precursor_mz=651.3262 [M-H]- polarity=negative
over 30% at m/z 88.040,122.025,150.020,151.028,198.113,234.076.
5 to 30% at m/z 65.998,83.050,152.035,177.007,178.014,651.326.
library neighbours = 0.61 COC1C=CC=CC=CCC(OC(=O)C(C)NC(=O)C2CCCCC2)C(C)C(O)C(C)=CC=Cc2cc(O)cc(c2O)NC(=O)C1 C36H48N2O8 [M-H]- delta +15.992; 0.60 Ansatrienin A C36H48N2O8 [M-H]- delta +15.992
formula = C36H48N2O9
fragments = 198.113 C10H16NO3-, 122.025 C6H4NO2-, 88.040 C3H6NO2-
class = Organic acids and derivatives > Carboxylic acids and derivatives
name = Hydroxymycotrienin A
smiles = COC1C=CC=CC=CCC(OC(=O)C(C)NC(=O)C2CCCCC2)C(C)C(O)C(C)=CCCC2=C(O)C(=O)C=C(NC(=O)C1)C2=O
instrument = Orbitrap ID-X, MSn scans merged into one pseudo-MS2
collision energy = merged NCE 20/40/45/60
